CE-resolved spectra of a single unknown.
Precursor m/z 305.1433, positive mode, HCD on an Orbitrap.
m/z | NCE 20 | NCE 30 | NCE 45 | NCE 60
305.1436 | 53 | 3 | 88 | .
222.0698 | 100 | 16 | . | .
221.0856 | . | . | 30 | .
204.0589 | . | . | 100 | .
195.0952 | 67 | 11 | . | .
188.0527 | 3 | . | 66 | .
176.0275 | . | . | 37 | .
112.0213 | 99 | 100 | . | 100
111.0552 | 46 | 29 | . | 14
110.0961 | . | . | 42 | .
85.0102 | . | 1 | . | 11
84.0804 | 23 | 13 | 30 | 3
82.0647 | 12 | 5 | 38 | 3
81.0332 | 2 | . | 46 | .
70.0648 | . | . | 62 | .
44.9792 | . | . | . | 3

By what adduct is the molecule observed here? [M+H]+. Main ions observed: 195.0952 C10H15N2S+; 112.0213 C5H6NS+; 111.0552 C5H7N2O+; 84.0804 C5H10N+; 82.0647 C5H8N+; 81.0332 C5H5O+; 70.0648 C4H8N+. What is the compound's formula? C15H20N4OS. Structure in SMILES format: c1nc(C)c(CN2CCC(Oc3ncc(C)cn3)CC2)s1.
